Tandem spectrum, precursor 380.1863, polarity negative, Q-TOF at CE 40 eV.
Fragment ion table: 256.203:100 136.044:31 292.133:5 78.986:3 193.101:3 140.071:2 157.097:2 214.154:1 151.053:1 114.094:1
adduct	[M+HCOO]-
neutral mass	335.1879
candidate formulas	C14H29N3O4S (+0.7 ppm), C17H26ClN5 (+1.3 ppm), C16H31Cl2N3 (-4.2 ppm), C10H22F5N7 (+7.2 ppm), C14H26FN3O5 (+7.3 ppm); 26 CHNOPSFCl formulas within 10 ppm
formula	C14H29N3O4S
fragments	292.133 C11H22N3O4S-, 256.203 C13H26N3O2-, 136.044 C4H10NO2S-, 78.986 CH3O2S-
smiles	CC(C)N(CCCNC(=O)CNC(=O)C(C)(C)C)S(C)(=O)=O
